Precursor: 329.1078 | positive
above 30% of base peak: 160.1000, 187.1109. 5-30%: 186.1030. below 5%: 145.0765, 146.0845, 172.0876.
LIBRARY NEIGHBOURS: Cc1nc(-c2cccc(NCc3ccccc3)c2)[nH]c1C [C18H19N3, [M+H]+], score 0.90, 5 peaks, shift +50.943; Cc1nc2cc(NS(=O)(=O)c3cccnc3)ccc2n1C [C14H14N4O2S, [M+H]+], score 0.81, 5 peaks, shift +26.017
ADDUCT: [M+H]+
CANDIDATE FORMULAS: C11H19F2N2O5P (+1.7 ppm), C16H16N4O2S (+3.4 ppm), C10H16ClF3N6O (-6.4 ppm), C21H16N2S (-8.8 ppm); 71 CHNOPSFCl formulas within 10 ppm
FORMULA: C16H16N4O2S
FRAGMENTS: 186.1030 C11H12N3+
SMILES: c1ccncc1S(=O)(=O)Nc1cccc(-c2nc(C)c(C)[nH]2)c1
NAME: N-[3-(4,5-dimethyl-1H-imidazol-2-yl)phenyl]pyridine-3-sulfonamide
INSTRUMENT: Bruker timsTOF Pro 2
COLLISION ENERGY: 40 eV
CCS: 177.2
